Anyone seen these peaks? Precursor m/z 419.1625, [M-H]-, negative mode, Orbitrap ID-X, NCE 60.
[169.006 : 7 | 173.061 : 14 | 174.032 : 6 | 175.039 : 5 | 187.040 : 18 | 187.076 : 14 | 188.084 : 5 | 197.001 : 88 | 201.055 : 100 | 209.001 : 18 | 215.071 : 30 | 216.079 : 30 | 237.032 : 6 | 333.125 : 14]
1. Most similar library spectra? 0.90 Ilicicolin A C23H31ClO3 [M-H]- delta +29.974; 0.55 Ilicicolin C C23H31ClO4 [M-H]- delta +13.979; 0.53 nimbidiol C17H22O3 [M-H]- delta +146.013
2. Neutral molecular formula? C23H29ClO5
3. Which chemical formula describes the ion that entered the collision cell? C23H28ClO5-
4. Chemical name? Ascofuranone
5. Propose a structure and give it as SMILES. CC(=CCc1c(O)c(Cl)c(C)c(C=O)c1O)CCC=C(C)C1CC(=O)C(C)(C)O1
6. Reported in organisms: Septoria viciae, Ascochyta viciae and 1 more
